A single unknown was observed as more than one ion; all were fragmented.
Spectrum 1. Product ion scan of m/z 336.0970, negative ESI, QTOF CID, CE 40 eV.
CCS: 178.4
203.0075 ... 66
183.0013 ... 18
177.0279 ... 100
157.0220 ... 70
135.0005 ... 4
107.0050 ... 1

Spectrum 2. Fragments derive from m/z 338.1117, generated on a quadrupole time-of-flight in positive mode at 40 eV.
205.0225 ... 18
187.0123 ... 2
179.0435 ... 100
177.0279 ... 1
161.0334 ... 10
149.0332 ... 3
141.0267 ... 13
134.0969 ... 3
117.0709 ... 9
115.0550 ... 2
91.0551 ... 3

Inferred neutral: 337.1043 from 336.0970 as [M-H]-, 337.1044 from 338.1117 as [M+H]+
1. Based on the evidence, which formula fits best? C16H14F3N3O2
2. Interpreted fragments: from the [M+H]+ precursor, 205.0225 C7H4F3N2O2+; 179.0435 C6H6F3N2O+; 161.0334 C8H5N2O2+; 134.0969 C9H12N+
3. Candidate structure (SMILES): c1ccccc1C1CC1NC(=O)Nc1cc(C(F)(F)F)c[nH]c1=O
